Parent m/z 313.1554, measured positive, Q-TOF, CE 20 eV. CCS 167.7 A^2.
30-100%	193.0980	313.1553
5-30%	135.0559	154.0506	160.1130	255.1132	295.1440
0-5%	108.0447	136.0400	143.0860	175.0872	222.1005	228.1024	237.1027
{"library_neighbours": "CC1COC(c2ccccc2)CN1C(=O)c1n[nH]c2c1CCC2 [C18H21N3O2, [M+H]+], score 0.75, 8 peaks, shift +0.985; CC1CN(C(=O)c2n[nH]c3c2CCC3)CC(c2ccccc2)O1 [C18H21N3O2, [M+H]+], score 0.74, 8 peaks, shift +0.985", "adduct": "[M+H]+", "candidate_formulas": "C18H20N2O3 (+2.3 ppm), C15H27ClF2S (-2.8 ppm), C15H24ClF3O (+4.3 ppm), C10H25ClN6OS (-5.7 ppm); 36 CHNOPSFCl formulas within 10 ppm", "formula": "C18H20N2O3", "smiles": "COc1ccnc(C(=O)N2CC(c3ccccc3)OCC2C)c1", "name": "4-(4-methoxypyridine-2-carbonyl)-5-methyl-2-phenylmorpholine"}
